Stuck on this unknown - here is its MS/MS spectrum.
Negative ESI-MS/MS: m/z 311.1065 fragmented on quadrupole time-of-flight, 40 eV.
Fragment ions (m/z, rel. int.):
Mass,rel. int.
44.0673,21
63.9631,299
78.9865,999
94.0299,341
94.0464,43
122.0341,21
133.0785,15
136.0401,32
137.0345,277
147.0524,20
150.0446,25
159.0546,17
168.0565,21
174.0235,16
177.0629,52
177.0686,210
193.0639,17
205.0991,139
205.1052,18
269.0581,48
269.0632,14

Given [M-H]-, one obtains M = 311.1065 + 1.0073 = 312.1138 Da.
Mass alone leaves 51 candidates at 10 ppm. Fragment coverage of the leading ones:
C9H21ClN6O2S +0.8 ppm, 93%
C8H21N6O3PS +1.4 ppm, 98%
C14H20N2O4S -1.9 ppm, 98%
C12H19F3N2O2S +5.9 ppm, 97%
C10H16N8O2S +6.7 ppm, 97%
Parsimony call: C14H20N2O4S (-1.9 ppm, RDBE 6) beats C8H21N6O3PS, which covers the fragments equally but needs more heteroatom kinds.
Peak-by-peak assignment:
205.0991 C11H13N2O2-, loss of C3H6O2S
137.0345 C6H5N2O2-, loss of C8H14O2S
94.0299 C5H4NO-, loss of C9H15NO3S
78.9865 CH3O2S-, loss of C13H16N2O2
63.9631 O2S-, loss of C14H19N2O2
Each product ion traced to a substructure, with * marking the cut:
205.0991 *C(*)(C)NC(=O)c1cccnc1OC(C)C
137.0345 *NC(=O)c1cccnc1O*
94.0299 *Oc1ncccc1*
So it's CC(C)Oc1ncccc1C(=O)NC1(C)CCS(=O)(=O)C1, which fits C14H20N2O4S.
Caveat: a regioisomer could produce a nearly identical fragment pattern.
